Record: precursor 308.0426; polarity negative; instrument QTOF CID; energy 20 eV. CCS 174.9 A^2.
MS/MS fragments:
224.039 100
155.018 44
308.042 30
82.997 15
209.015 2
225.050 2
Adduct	[M-H]-
Precursor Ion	C14H14NO3S2-
Fragments	224.039 C10H10NO3S-, 155.018 C7H7O2S-, 82.997 C4H3S-
Formula	C14H15NO3S2
Groups	amide; sulfone; benzene ring; thiophene
Smiles	CC(NC(=O)c1cccs1)c1ccc(S(C)(=O)=O)cc1
